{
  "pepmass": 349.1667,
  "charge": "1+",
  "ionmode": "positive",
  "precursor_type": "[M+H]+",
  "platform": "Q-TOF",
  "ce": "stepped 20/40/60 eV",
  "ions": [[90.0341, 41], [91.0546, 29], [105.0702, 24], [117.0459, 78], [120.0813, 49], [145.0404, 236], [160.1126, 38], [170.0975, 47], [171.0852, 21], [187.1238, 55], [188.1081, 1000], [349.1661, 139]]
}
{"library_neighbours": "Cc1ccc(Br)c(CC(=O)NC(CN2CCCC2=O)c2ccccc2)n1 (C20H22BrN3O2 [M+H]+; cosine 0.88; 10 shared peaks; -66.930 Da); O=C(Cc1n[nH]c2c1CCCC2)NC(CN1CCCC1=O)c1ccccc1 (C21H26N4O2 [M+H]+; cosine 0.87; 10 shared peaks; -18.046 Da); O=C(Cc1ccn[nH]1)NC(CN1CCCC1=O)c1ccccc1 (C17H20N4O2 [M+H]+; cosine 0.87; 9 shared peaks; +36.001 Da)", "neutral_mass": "348.1586", "formula": "C20H20N4O2", "diagnostic_ions": "91.0546 = benzyl/tropylium", "smiles": "O=C(NC(CN1CCCC1=O)c1ccccc1)c1cccc2cn[nH]c12", "name": "N-[2-(2-oxopyrrolidin-1-yl)-1-phenylethyl]-1H-indazole-7-carboxamide"}
